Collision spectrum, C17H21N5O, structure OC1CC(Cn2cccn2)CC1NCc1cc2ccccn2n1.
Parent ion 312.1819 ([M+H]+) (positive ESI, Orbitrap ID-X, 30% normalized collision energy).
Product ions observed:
│ Ion m/z │ rel. int. (%) │ annotation │
│ 131.0604 │ 100 │ C8H7N2+ │
│ 149.0710 │ 38 │ C8H9N2O+ │
│ 244.1449 │ 38 │ C14H18N3O+ │
│ 69.0446 │ 36 │ C3H5N2+ │
│ 79.0541 │ 23 │ C6H7+ │
│ 226.1343 │ 21 │ C14H16N3+ │
│ 126.0913 │ 11 │ C7H12NO+ │
│ 165.1024 │ 10 │ C9H13N2O+ │
